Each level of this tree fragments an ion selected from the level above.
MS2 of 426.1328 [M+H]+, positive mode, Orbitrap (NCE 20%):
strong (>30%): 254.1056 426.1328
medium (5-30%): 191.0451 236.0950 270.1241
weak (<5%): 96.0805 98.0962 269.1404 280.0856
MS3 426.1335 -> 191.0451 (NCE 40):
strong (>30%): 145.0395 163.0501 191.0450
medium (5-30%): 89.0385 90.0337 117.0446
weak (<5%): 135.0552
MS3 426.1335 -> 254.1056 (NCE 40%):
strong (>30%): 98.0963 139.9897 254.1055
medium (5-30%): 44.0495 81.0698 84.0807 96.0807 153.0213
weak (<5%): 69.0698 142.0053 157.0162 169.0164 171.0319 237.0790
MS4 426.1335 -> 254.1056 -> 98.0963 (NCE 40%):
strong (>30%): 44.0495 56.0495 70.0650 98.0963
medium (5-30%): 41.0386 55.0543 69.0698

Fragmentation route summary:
C21H21ClN5O3+ -(C9H4N2O2)-> C12H17ClN3O+ -(C6H5ClN2O)-> C6H12N+
Question: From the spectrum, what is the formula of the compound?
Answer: C21H20ClN5O3
Question: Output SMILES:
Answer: c1(=O)c(C(=O)N2CCCC(CNC(=O)c3ccncc3Cl)C2)n[nH]c2ccccc12
